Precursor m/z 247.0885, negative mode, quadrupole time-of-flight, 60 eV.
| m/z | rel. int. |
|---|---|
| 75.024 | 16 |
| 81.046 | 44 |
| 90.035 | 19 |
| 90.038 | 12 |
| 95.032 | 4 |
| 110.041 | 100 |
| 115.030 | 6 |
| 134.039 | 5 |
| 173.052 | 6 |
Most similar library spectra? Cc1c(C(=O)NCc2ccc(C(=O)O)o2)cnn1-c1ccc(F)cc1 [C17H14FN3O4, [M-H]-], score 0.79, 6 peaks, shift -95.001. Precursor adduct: [M-H]-. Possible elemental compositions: C13H13FN2O2 (-1.3 ppm), C5H15ClF2N6O (-2.5 ppm), C6H13FN8S (-4.1 ppm), C8H16N4O3S (+5.9 ppm); 17 CHNOPSFCl formulas within 10 ppm. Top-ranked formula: C13H13FN2O2. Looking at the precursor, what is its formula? C13H12FN2O2-. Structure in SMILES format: CCCc1c(C(=O)O)cnn1-c1cccc(F)c1.
